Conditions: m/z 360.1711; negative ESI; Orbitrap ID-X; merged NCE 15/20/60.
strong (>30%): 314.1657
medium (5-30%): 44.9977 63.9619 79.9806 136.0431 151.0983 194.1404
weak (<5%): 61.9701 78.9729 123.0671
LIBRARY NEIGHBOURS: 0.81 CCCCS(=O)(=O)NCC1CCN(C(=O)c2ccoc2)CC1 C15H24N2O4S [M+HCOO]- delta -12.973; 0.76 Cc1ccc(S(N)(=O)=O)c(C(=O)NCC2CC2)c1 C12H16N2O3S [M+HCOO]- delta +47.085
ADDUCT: [M+HCOO]-
NEUTRAL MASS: 315.1729
CANDIDATE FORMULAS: C13H25N5O2S (0.0 ppm), C11H19F2N9 (-0.8 ppm), C12H27ClFN3O3 (+1.3 ppm), C21H21N3 (-2.1 ppm), C8H26ClN9S (+2.7 ppm); 11 CHNOPSFCl formulas within 5 ppm
FORMULA: C13H25N5O2S
PRECURSOR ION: C14H26N5O4S-
FRAGMENTS: 314.1657 C13H24N5O2S-, 151.0983 C7H11N4-, 136.0431 C4H10NO2S-, 79.9806 H2NO2S-, 63.9619 O2S-
SMILES: CCCCS(=O)(=O)NCCNc1cc(NCC)nc(C)n1
